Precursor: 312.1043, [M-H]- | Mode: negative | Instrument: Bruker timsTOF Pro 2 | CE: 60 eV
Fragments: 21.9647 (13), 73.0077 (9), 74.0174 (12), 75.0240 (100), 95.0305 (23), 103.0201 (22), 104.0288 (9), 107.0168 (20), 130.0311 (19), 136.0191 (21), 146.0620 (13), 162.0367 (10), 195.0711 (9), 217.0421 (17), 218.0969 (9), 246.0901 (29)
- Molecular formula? C18H16FNO3
- Groups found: carboxylic acid, amide, benzene ring, aryl fluoride
- Elucidated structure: Cc1ccc2c(c1)CN(C(=O)c1cc(F)cc(C(=O)O)c1)CC2
